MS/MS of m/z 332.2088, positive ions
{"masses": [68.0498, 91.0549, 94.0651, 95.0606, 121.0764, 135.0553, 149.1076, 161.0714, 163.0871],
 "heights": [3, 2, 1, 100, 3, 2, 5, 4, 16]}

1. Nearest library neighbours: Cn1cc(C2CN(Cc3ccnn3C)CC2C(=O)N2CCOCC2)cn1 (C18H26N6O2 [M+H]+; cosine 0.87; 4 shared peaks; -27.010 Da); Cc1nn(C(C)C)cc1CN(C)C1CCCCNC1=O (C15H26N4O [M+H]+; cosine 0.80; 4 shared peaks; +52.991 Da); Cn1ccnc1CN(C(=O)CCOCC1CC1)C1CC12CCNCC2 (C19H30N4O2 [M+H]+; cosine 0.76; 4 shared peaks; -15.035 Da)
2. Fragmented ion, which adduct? [M+H]+
3. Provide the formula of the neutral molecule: C17H25N5O2
4. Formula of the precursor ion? C17H26N5O2+
5. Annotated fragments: 163.0871 C9H11N2O+, 161.0714 C9H9N2O+, 95.0606 C5H7N2+, 68.0498 C4H6N+
6. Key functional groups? amide; methoxy; pyrazole
7. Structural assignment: COCCN(Cc1ccnn1C)C(=O)c1nn(C)c2c1CCCC2
8. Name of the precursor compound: N-(2-methoxyethyl)-1-methyl-N-[(1-methyl-1H-pyrazol-5-yl)methyl]-4,5,6,7-tetrahydro-1H-indazole-3-carboxamide
9. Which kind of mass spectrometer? Bruker timsTOF Pro 2
10. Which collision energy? 60 eV
11. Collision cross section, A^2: 185.2
